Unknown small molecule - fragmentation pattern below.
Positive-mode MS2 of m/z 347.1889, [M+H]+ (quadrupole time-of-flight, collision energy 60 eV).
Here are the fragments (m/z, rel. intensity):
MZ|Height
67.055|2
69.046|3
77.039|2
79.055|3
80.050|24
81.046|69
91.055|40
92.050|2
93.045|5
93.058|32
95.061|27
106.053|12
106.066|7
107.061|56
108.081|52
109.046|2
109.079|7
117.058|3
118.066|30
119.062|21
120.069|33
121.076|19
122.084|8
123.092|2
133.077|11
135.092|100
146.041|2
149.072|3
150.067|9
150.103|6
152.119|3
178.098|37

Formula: C18H23FN4O2
Smiles: COC(CNC(=O)N1CCC(c2c[nH]cn2)CC1)c1ccc(F)cc1
Name: N-[2-(4-fluorophenyl)-2-methoxyethyl]-4-(1H-imidazol-4-yl)piperidine-1-carboxamide
